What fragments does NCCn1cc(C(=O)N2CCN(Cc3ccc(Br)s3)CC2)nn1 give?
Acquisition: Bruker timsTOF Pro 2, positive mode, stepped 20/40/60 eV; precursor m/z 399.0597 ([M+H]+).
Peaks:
LARGE (over 30%) | 174.9218 [C5H4BrS+]
MEDIUM (5 to 30%) | 96.0037 [C5H4S+] 399.0600 [C14H20BrN6OS+]
SMALL (up to 5%) | 223.1311 [C9H15N6O+] 319.1353 [C14H19N6OS+]
Collision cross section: 191.8
